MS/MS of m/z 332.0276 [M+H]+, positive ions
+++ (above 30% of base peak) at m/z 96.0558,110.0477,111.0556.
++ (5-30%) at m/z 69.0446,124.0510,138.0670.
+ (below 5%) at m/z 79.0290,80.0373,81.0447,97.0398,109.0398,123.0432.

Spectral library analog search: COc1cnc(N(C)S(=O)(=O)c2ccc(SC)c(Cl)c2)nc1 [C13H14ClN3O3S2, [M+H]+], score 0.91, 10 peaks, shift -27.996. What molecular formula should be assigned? C12H11ClFN3O3S. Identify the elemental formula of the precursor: C12H12ClFN3O3S+. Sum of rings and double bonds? 8. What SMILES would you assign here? COc1cnc(N(C)S(=O)(=O)c2cccc(Cl)c2F)nc1. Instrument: Bruker timsTOF Pro 2. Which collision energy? 60 eV. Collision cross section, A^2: 164.2.
